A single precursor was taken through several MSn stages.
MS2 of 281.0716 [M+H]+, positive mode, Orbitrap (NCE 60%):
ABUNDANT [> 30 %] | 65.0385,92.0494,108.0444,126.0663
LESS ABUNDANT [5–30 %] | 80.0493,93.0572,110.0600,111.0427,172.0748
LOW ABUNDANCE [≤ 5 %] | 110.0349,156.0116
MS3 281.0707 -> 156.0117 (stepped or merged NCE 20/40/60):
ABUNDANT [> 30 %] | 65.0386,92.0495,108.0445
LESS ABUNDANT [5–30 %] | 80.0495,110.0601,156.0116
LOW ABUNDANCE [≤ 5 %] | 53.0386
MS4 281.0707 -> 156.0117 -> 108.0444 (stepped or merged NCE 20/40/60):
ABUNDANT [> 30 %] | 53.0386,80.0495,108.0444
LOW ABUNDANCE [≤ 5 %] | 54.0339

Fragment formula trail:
C11H13N4O3S+ -(C5H7N3O)-> C6H6NO2S+ -(OS)-> C6H6NO+
Molecular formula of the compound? C11H12N4O3S
What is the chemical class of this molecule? Benzene and substituted derivatives / Benzenesulfonamides
Annotated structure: COc1cnc(NS(=O)(=O)c2ccc(N)cc2)nc1
Compound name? sulfameter
